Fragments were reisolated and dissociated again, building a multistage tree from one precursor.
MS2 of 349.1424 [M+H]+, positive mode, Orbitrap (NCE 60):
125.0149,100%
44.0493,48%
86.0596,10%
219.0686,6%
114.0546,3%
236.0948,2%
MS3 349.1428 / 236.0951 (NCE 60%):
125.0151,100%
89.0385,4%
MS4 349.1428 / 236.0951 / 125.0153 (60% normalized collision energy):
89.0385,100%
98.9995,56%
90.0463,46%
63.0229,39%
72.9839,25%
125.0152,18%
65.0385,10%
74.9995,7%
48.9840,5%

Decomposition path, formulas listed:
C17H22ClN4O2+, minus C5H7NO2 gives C12H15ClN3+, minus C5H9N3 gives C7H6Cl+
{"formula": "C17H21ClN4O2", "smiles": "CC(=O)N(C)CC(=O)NCCc1cn(Cc2ccc(Cl)cc2)cn1"}
